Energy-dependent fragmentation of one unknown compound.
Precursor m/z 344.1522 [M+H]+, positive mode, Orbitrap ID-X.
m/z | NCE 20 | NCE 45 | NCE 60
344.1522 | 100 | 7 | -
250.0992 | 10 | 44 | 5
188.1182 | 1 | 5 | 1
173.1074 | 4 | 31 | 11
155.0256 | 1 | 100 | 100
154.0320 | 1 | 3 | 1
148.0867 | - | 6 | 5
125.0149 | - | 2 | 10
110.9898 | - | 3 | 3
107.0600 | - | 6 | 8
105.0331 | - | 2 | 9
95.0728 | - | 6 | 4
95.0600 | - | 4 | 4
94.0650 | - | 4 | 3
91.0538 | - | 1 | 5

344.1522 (C19H23ClN3O+) is most intense at low collision energy but is overtaken by 155.0256 (C8H8ClO+) at high collision energy.
fragments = 250.0992 C14H17ClNO+, 173.1074 C11H13N2+, 155.0256 C8H8ClO+
formula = C19H22ClN3O
smiles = c1(Cl)c(CN2CCC3CN(c4ccccn4)CC32)cccc1OC
